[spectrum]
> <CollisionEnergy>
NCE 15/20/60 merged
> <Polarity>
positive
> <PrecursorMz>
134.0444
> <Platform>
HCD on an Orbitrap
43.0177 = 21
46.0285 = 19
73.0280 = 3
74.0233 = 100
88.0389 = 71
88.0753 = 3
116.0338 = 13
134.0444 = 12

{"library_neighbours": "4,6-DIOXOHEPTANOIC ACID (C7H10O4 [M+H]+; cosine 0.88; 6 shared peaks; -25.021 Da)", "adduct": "[M+H]+", "candidate_formulas": "C4H7NO4 (-2.9 ppm)", "formula": "C4H7NO4", "neutral_losses": "H2O (water) to 116.0338; CH2O2 (formic acid (or H2O + CO)) to 88.0389; C2H4O2 (acetic acid) to 74.0233", "class": "Amino acids, peptides, and analogues", "np_class": "Amino acids and Peptides; Small peptides; Aminoacids", "smiles": "NC(CC(=O)O)C(=O)O", "name": "L-aspartic acid", "reported_from": "Caenorhabditis elegans, Homo sapiens, Escherichia coli and others"}
